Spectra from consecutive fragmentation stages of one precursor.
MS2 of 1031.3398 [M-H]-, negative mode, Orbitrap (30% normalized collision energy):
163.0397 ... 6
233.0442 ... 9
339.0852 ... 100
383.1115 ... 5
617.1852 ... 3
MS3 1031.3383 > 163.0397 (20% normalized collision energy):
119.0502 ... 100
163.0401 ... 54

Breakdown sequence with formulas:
C49H59O24- -(C40H52O21)-> C9H7O3-
- Which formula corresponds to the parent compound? C49H60O24
- What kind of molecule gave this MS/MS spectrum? Flavonoid glycosides
- SMILES: CC(=O)OC1C(OC2C(C)OC(Oc3cc(O)c(C4OCC(O)C(O)C4OC4OC(C)C(O)C(O)C4O)c(O)c3C(=O)CCc3ccc(O)cc3)C(OC(=O)C=Cc3ccc(O)cc3)C2O)OC(C)C(O)C1O
